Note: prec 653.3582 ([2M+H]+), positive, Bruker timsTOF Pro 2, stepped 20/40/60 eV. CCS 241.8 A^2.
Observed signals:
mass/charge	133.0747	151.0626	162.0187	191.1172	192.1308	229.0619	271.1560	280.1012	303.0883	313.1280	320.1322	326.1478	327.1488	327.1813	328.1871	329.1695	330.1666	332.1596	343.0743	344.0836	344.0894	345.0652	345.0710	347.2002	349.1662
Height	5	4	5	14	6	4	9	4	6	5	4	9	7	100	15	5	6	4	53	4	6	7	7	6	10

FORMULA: C18H22N4O2
RDBE: 10
SMILES: C(C(=O)N1CC(C)C(=O)N(C)c2ccccc21)c1cnn(CC)c1
